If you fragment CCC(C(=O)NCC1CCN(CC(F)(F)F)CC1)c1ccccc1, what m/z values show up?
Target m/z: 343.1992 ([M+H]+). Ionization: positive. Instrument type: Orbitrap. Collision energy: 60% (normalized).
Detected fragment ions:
{"ms2": [[69.0696, 22, "C5H9+"], [91.0539, 999, "C7H7+"], [98.0962, 49, "C6H12N+"], [119.0852, 124, "C9H11+"], [180.0993, 283, "C8H13F3N+"]]}
